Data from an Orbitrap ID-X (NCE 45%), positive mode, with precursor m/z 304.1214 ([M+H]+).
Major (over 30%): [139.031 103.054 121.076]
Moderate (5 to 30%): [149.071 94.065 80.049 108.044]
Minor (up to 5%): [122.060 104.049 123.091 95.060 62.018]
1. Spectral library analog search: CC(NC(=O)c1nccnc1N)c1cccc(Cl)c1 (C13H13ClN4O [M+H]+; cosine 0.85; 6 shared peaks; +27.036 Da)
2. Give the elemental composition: C16H18ClN3O
3. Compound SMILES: Cn1cc(C2CC2C(=O)NCCc2ccc(Cl)cc2)cn1
